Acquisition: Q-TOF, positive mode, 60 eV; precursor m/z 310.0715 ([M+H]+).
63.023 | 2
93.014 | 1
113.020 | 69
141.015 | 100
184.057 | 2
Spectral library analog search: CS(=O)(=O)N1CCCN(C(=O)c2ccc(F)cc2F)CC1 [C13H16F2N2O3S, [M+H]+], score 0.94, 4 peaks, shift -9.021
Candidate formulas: C15H13F2NO2S (+2.3 ppm), C9H15N3O7S (+3.7 ppm), C9H15F4NO4S (-5.1 ppm), C15H8FN5O2 (-6.4 ppm), C8H16ClF3N3O2P (+6.9 ppm); 65 CHNOPSFCl formulas within 10 ppm
Neutral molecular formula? C15H13F2NO2S
Can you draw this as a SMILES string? O=C(NCCS(=O)c1ccccc1)c1cccc(F)c1F
